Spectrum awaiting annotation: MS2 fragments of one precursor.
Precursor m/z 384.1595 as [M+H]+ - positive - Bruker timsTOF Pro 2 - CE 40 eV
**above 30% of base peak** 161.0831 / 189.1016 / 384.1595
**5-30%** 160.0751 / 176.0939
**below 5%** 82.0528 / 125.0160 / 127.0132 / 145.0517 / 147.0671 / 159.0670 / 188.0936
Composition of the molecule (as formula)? C20H22ClN5O. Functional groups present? benzene ring; aryl chloride. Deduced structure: c1cc(Cl)ccc1C1(CNc2ccc3nnc(C4CC4)n3n2)CCOCC1.
